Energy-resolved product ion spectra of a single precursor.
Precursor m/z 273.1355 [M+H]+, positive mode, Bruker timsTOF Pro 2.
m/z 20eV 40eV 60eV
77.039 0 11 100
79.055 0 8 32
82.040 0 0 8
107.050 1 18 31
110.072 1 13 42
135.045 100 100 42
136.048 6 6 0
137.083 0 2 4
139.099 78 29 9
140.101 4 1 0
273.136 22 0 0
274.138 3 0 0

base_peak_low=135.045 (C8H7O2+); base_peak_high=77.039 (C6H5+)
Which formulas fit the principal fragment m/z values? 139.099 C6H11N4+; 135.045 C8H7O2+; 110.072 C5H8N3+; 107.050 C7H7O+; 79.055 C6H7+; 77.039 C6H5+. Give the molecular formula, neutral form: C14H16N4O2. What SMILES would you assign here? Cc1cc(C(=O)N2CCC(c3nnc[nH]3)C2)ccc1O. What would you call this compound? 2-methyl-4-[3-(4H-1,2,4-triazol-3-yl)pyrrolidine-1-carbonyl]phenol.
